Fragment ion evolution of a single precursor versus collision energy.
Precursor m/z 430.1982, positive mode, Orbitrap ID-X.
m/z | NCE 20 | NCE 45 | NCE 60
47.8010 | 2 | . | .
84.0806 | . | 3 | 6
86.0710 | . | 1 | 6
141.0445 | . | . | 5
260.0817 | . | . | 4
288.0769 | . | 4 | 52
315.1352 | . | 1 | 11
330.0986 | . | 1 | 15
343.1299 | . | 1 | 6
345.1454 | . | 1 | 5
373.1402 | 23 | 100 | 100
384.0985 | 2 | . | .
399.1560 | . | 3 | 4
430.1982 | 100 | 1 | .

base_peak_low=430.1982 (C23H24N7O2+); base_peak_high=373.1402 (C20H17N6O2+)
How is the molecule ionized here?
[M+H]+
What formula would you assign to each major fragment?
373.1402 C20H17N6O2+, 330.0986 C18H12N5O2+, 315.1352 C18H15N6+
Molecular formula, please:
C23H23N7O2
In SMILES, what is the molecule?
CN1CCN(c2nc(Nc3ccc4c(c3)OCO4)c3cnn(-c4ccccc4)c3n2)CC1
